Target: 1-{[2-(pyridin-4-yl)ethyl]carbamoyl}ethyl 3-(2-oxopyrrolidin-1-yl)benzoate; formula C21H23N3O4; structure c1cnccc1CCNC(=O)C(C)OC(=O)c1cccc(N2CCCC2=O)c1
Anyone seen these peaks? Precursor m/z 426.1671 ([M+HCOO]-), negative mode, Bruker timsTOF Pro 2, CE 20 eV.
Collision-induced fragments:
204.067, 1.00 [C11H10NO3-] | 275.102, 0.35 [C14H15N2O4-] | 275.108, 0.09 | 308.141, 0.10 [C18H18N3O2-] | 380.164, 0.89 [C21H22N3O4-] | 381.163, 0.10
CCS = 201.9
